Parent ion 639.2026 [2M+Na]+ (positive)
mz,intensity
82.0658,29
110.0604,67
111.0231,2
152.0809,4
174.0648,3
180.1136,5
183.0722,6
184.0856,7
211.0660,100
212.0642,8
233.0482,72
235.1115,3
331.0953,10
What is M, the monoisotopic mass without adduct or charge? 308.1055. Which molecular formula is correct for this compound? C12H16N6O2S. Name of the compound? 2-[2-(5-ethyl-1,2,4-oxadiazol-3-yl)pyrrolidin-1-yl]-N-(1,3,4-thiadiazol-2-yl)acetamide. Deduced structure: CCc1nc(C2CCCN2CC(=O)Nc2nncs2)no1. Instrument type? Bruker timsTOF Pro 2. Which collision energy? 60 eV. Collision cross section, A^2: 255.1.
